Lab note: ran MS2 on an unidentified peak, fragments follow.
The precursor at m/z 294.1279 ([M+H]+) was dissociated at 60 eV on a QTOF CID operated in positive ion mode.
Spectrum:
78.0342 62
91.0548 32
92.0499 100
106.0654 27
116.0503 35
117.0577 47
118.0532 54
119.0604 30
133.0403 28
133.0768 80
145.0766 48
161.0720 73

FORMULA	C14H19N3O2S
NAME	4-[3-(thiomorpholine-4-carbonyl)pyridin-2-yl]morpholine
SMILES	O=C(c1cccnc1N1CCOCC1)N1CCSCC1
